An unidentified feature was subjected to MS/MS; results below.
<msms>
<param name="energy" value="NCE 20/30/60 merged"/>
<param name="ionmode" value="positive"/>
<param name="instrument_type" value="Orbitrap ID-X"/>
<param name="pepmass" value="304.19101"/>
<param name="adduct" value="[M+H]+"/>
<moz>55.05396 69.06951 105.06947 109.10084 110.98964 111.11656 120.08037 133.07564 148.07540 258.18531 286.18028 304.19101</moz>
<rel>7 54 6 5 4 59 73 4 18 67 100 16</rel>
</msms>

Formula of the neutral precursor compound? C18H25NO3
SMILES: Cc1ccc(NC(=O)C2CCC(C)(C(=O)O)C2(C)C)cc1C
